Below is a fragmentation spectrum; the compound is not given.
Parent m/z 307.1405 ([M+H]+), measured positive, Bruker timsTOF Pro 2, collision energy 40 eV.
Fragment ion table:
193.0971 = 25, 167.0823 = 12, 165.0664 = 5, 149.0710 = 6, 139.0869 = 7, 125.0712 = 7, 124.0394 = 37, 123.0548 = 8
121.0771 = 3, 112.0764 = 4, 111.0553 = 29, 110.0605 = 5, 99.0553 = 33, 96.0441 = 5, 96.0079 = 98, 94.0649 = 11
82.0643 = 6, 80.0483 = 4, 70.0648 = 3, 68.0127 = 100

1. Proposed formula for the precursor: C14H19N4O4+
2. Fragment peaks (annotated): 124.0394 C6H6NO2+, 111.0553 C5H7N2O+, 99.0553 C4H7N2O+, 96.0079 C4H2NO2+, 68.0127 C3H2NO+
3. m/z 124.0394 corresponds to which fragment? C6H6NO2+
4. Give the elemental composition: C14H18N4O4
5. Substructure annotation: amide, pyrazole
6. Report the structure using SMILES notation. CCc1nocc1C(=O)NC1COCC1Oc1cnn(C)c1
7. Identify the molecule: 3-ethyl-N-[(3S,4S)-4-[(1-methyl-1H-pyrazol-4-yl)oxy]oxolan-3-yl]-1,2-oxazole-4-carboxamide
